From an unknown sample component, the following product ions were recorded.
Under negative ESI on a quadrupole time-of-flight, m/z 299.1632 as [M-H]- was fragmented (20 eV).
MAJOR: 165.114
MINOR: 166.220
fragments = 165.114 C8H13N4-
formula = C15H20N6O
smiles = Cc1cncc(NC(=O)N2CCN(C)C(c3ncc[nH]3)C2)c1
name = 3-(1H-imidazol-2-yl)-4-methyl-N-(5-methylpyridin-3-yl)piperazine-1-carboxamide
